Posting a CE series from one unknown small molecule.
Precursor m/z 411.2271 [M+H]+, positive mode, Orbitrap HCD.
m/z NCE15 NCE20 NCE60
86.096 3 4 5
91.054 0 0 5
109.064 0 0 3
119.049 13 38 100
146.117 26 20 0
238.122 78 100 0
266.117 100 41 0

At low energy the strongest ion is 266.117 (C17H16NO2+), but at high energy 119.049 (C8H7O+) outgrows it.
{"fragments": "266.117 C17H16NO2+, 238.122 C16H16NO+, 146.117 C7H16NO2+, 119.049 C8H7O+", "formula": "C24H30N2O4", "smiles": "COC(=O)C(CC(C)C)NC(=O)C(Cc1ccccc1)NC(=O)c1ccc(C)cc1"}
